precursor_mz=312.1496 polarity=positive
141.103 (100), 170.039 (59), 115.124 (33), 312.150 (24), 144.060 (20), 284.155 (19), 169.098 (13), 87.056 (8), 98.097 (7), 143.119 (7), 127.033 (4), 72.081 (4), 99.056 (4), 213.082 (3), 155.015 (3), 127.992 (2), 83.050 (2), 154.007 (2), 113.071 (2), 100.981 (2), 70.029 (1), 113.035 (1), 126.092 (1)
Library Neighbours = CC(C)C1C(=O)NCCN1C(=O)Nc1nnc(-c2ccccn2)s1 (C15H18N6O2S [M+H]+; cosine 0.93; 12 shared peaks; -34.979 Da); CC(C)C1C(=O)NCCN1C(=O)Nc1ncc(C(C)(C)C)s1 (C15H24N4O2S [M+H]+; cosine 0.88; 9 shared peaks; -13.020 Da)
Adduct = [M+H]+
Formula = C13H21N5O2S
Smiles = c1(C(C)C)nnc(NC(=O)N2CCNC(=O)C2C(C)C)s1
Name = 3-oxo-2-(propan-2-yl)-N-[5-(propan-2-yl)-1,3,4-thiadiazol-2-yl]piperazine-1-carboxamide
Instrument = Bruker timsTOF Pro 2
Collision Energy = 20/40/60 eV combined
Ccs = 177.1
